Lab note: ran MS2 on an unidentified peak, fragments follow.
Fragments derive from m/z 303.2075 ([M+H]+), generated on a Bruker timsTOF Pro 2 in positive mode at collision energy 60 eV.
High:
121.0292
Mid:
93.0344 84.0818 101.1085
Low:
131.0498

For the [M+H]+ case the neutral comes to 303.2075 - 1.0073 = 302.2002 Da.
Q: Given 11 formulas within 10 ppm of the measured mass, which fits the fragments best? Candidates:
C11H26N8S +0.4 ppm, 99%
C18H26N2O2 +2.6 ppm, 100%
C13H27ClN6 +5.5 ppm, 100%
C11H23FN8O +7.7 ppm, 99%
Coverage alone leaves C18H26N2O2 and C13H27ClN6 tied. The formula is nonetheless C18H26N2O2 (+2.6 ppm, RDBE 7).
Can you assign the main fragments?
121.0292 C7H5O2+, loss of C11H22N2
101.1085 C5H13N2+, loss of C13H14O2
93.0344 C6H5O+, loss of C12H22N2O
84.0818 C5H10N+, loss of C13H17NO2
Identification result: 1-{1-[2-(cyclohexyloxy)benzoyl]pyrrolidin-3-yl}methanamine (C18H26N2O2) with SMILES NCC1CCN(C(=O)c2ccccc2OC2CCCCC2)C1.
